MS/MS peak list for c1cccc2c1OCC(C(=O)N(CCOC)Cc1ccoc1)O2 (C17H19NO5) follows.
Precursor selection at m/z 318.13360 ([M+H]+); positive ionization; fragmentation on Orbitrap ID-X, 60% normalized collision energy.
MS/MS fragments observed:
m/z 44.04930, 3 <C2H6N+>; 53.03834, 14 <C4H5+>; 55.01759, 7 <C3H3O+>; 81.03313, 100 <C5H5O+>; 98.05966, 23 <C5H8NO+>; 119.04885, 2 <C8H7O+>; 135.04378, 2 <C8H7O2+>.
